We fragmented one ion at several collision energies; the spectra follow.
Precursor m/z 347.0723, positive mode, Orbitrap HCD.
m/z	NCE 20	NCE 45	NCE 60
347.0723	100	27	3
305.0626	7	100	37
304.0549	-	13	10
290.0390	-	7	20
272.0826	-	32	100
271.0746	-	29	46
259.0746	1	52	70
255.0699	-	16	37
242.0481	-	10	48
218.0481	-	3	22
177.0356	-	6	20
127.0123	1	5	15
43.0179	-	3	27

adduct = [M+H]+
fragments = 305.0626 C14H14ClN4S+, 259.0746 C13H12ClN4+, 255.0699 C13H11N4S+, 242.0481 C13H9ClN3+, 177.0356 C8H7N3S+, 43.0179 C2H3O+
formula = C16H15ClN4OS
smiles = CC(=O)CSc1nnc(C)c2c(C)n(-c3ccccc3Cl)nc12
